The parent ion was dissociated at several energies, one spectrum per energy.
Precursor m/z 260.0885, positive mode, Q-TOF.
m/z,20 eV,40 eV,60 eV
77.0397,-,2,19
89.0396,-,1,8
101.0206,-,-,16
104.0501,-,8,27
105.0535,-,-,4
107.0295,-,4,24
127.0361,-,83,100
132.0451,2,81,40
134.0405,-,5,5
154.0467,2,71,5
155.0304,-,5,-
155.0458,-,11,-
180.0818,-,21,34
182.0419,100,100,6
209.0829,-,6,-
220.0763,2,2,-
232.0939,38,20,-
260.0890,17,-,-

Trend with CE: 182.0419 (C9H6F2NO+) dominant early, 127.0361 (C7H5F2+) dominant late.
- State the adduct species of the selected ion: [M+H-CH3OH]+
- Annotate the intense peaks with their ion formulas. 232.0939 C14H12F2N+; 182.0419 C9H6F2NO+; 180.0818 C10H11FNO+; 154.0467 C8H6F2N+; 132.0451 C8H6NO+; 127.0361 C7H5F2+; 107.0295 C7H4F+
- Neutral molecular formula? C16H15F2NO2
- Structural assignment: COC(C(=O)Nc1cccc(C(F)F)c1)c1ccccc1
- What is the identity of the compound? N-[3-(difluoromethyl)phenyl]-2-methoxy-2-phenylacetamide
